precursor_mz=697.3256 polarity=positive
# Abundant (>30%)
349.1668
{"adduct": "[2M+H]+", "formula": "C20H20N4O2", "fragments": "349.1668 C20H21N4O2+", "rdbe": "13", "instrument": "Bruker timsTOF Pro 2", "collision_energy": "20 eV", "ccs": "255.2"}
